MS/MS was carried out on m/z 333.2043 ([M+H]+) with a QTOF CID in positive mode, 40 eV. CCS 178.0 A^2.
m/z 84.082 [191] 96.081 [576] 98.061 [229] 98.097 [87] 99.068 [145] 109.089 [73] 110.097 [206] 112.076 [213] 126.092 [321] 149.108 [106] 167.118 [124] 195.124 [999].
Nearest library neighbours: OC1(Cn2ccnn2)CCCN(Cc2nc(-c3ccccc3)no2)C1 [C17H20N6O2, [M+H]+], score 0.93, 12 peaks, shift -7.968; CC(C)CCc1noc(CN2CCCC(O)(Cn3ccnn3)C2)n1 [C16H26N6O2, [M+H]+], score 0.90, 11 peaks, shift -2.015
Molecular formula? C16H24N6O2
Elemental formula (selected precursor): C16H25N6O2+
Which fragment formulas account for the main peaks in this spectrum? 195.124 C9H15N4O+, 126.092 C7H12NO+, 112.076 C6H10NO+, 98.061 C5H8NO+, 96.081 C6H10N+
Anyone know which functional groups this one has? alcohol, tertiary amine, piperidine
Proposed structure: OC1(Cn2ccnn2)CCCN(Cc2nc(C3CCCC3)no2)C1
